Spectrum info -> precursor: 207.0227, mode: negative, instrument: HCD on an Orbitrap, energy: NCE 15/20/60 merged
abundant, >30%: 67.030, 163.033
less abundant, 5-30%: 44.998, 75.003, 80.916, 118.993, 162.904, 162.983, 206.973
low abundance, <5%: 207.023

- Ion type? [M-H]-
- Formulas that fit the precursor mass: C7H10FO4P (-0.5 ppm), C8H10ClFO3 (-1.3 ppm), C6H6F2N2O4 (+2.0 ppm), C9H8N2O2S (-3.2 ppm), C11H9ClO2 (+4.2 ppm); 6 CHNOPSFCl formulas within 5 ppm
- Elemental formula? C9H8N2O2S
- What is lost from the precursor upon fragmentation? CO2 (carbon dioxide) to 163.033
- In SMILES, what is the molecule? O=C(O)c1ccc(Cn2cccn2)s1
- Identify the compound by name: 5-(1H-pyrazol-1-ylmethyl)thiophene-2-carboxylic acid
